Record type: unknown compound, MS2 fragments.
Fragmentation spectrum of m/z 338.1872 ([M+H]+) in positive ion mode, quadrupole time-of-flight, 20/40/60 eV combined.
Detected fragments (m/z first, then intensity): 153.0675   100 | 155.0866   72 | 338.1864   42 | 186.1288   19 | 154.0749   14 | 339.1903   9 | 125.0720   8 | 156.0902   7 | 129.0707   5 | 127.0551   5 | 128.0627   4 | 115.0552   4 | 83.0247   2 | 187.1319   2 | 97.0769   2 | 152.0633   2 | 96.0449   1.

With [M+H]+ as the ion type, we get M = 338.1872 - 1.0073 = 337.1799.
Got 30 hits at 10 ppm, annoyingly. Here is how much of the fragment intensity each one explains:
C17H24FN3O3 -0.7 ppm, 96%
C20H23N3O2 +2.7 ppm, 96%
C17H27N3O2S -7.3 ppm, 96%
Fragment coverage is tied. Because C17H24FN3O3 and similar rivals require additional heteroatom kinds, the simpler C20H23N3O2 is chosen (+2.7 ppm; RDBE 11).
Fragment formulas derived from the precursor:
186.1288 C13H16N+, loss of C7H8N2O2
155.0866 C12H11+, loss of C8H13N3O2
154.0749 C7H10N2O2+, loss of C13H14N
153.0675 C7H9N2O2+, loss of C13H15N
125.0720 C6H9N2O+, loss of C14H15NO
The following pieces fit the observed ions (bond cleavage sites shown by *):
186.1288 *N(C)CCc1cccc2ccccc12
155.0866 *CCc1cccc2ccccc12
154.0749 *C(=O)CCCc1nc(C)no1
153.0675 *C(=O)CCCc1nc(C)no1
Everything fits Cc1noc(CCCC(=O)N(C)CCc2cccc3ccccc23)n1, a C20H23N3O2 molecule.
